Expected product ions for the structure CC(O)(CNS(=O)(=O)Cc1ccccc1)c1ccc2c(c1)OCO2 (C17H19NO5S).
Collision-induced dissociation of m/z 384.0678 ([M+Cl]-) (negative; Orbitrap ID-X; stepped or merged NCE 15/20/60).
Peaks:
peakList = {63.9619: (467, "O2S-"), 64.9697: (56, "HO2S-"), 78.9727: (111, "HNO2S-"), 91.9805: (45, "CH2NO2S-"), 155.0166: (26, "C7H7O2S-"), 170.0273: (219, "C7H8NO2S-"), 348.0910: (1000, "C17H18NO5S-"), 384.0676: 20}
